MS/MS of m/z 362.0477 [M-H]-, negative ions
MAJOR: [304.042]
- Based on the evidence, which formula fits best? C14H18ClNO6S
- Predicted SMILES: COC1CC(N(C)S(=O)(=O)c2ccc(OCC(=O)O)c(Cl)c2)C1
- Instrument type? Orbitrap ID-X
- Which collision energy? NCE 20%
